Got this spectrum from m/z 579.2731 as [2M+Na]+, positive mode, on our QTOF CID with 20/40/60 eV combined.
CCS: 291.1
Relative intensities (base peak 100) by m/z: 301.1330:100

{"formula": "C18H18N2O", "precursor_ion": "C36H36N4NaO2+"}
